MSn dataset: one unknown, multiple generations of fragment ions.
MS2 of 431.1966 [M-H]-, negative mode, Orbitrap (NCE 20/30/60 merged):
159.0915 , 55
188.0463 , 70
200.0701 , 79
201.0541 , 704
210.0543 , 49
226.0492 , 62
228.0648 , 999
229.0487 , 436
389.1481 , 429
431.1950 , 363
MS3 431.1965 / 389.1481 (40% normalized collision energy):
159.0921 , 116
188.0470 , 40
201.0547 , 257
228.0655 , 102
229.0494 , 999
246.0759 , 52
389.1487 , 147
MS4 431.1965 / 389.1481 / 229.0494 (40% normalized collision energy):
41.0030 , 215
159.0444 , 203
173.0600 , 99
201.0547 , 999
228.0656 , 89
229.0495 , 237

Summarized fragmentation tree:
C26H27N2O4-, minus C3H6 gives C23H21N2O4-, minus C10H12N2 gives C13H9O4-
FORMULA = C26H28N2O4
CLASS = Phenylpropanoids and polyketides > Coumarins and derivatives
SMILES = Cc1cc(=O)oc2cc(OC(C)C)c(CCC(=O)NCCc3c[nH]c4ccccc34)cc12
